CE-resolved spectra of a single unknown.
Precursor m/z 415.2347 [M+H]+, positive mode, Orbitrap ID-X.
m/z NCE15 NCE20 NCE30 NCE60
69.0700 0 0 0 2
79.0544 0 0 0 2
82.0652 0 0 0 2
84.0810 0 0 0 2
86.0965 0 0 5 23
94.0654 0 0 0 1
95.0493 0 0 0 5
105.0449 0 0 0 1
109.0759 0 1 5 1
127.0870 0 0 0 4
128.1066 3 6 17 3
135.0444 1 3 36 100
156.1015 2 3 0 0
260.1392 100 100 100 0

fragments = 260.1392 C14H18N3O2+; 128.1066 C7H14NO+; 86.0965 C5H12N+
formula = C22H30N4O4
smiles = CCC(C)C(NC(C)=O)C(=O)N1CCC(c2noc(-c3ccccc3OC)n2)CC1
